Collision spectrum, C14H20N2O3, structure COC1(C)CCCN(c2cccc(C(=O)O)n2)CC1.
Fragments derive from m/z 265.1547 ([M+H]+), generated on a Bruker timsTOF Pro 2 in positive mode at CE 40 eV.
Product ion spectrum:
{"mz": [95.087, 119.063, 159.093, 165.067, 171.093, 172.100, 187.124],
 "intensity": [15, 18, 11, 30, 13, 18, 100]}
